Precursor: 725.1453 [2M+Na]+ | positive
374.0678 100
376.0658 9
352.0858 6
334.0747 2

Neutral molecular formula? C16H17NO6S. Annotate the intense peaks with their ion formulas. 374.0678 C16H17NNaO6S+. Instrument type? Bruker timsTOF Pro 2. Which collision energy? 20 eV. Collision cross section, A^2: 262.6.
